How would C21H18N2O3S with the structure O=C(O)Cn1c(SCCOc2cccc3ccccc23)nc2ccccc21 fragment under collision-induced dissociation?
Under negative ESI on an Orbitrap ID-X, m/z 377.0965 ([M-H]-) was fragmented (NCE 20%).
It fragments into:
mass/charge	INTENSITY	assignment
143.050	1.000
173.035	0.033	C9H5N2O2-
189.048	0.102	C10H9N2S-
233.038	0.182	C11H9N2O2S-
377.096	0.028	C21H17N2O3S-
